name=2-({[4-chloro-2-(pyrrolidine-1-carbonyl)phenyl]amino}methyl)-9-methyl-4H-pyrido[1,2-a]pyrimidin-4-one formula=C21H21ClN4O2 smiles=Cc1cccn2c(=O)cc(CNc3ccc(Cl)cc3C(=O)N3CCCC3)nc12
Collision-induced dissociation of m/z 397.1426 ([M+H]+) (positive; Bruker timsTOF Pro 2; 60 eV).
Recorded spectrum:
92.050 313
119.061 189
126.011 67
133.077 74
145.077 889
154.006 102
162.011 66
166.007 121
173.072 999
234.103 69
245.095 57
247.111 63
262.098 76
263.105 90
268.064 65
270.080 106
280.064 150
308.058 50
